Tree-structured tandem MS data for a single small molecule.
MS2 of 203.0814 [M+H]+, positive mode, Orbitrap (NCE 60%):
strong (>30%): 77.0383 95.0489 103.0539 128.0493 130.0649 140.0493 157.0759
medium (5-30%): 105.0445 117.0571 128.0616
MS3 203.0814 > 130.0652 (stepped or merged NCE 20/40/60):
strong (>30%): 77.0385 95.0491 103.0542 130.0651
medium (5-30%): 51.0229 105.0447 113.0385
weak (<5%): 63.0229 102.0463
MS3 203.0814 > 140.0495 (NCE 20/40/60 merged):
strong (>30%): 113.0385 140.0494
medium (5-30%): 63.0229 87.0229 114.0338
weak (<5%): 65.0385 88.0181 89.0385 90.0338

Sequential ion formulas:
C11H11N2O2+ -(CH5NO2)-> C10H6N+
1. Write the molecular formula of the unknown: C11H10N2O2
2. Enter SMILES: O=C(O)Cn1ccc(-c2ccccc2)n1
